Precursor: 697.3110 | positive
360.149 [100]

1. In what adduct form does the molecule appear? [2M+Na]+
2. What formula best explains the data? C17H21F2N3O2
3. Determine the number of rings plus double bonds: 8
4. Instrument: Bruker timsTOF Pro 2
5. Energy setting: 20 eV
6. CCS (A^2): 258.5
